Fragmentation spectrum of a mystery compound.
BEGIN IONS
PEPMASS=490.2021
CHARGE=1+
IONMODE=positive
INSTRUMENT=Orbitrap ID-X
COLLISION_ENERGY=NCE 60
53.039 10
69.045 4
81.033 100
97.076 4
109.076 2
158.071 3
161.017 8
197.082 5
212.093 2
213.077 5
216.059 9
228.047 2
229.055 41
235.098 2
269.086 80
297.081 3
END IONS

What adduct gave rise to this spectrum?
[M+H]+
Give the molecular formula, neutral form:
C25H27N7O2S
Molecular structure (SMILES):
CCC(Sc1nc2ccccc2c2nc(CCn3nc(C)cc3C)nn12)C(=O)NCc1ccco1
